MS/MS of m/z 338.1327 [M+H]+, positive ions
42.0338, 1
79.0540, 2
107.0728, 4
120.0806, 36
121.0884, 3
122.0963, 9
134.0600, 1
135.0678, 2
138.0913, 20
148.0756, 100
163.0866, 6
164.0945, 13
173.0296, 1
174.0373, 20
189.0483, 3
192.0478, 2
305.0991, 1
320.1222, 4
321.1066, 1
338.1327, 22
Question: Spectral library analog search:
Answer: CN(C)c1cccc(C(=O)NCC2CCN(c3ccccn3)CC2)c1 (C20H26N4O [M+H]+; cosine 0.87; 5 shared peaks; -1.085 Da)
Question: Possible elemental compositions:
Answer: C14H22F2NO4P (-0.1 ppm), C13H18F3N3O4 (+1.4 ppm), C19H19N3OS (+1.6 ppm), C10H23Cl2F2N5O (+1.9 ppm); 29 CHNOPSFCl formulas within 5 ppm
Question: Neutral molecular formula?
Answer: C19H19N3OS
Question: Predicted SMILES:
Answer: CN(C)c1cccc(C(=O)NCc2cncc(-c3cccs3)c2)c1
Question: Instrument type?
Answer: Orbitrap ID-X
Question: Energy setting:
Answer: 45% (normalized)
